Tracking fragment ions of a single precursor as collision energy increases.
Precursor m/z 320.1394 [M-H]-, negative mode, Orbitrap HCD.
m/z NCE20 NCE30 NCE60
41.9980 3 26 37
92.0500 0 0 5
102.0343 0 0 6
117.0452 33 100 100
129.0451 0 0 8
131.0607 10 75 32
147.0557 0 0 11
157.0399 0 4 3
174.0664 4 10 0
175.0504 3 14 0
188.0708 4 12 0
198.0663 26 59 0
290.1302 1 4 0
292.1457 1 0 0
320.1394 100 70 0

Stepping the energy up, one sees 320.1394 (C19H18N3O2-) lose its lead to 117.0452 (C7H5N2-).
Question: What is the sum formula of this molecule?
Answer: C19H19N3O2
Question: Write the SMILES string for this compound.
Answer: c1cccc2c1COC(CNC(=O)Cn1cnc3ccccc31)C2
